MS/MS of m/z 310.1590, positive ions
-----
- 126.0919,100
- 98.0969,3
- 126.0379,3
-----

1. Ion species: [M+H]+
2. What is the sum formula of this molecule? C15H23N3O2S
3. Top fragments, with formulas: 126.0919 C7H12NO+, 126.0379 C6H8NS+, 98.0969 C6H12N+
4. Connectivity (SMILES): CCC(C(=O)N(C)CCc1ncc(C)s1)N1CCCC1=O
5. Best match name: N-methyl-N-[2-(5-methyl-1,3-thiazol-2-yl)ethyl]-2-(2-oxopyrrolidin-1-yl)butanamide
6. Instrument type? Bruker timsTOF Pro 2
7. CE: 40 eV
8. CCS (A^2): 167.4
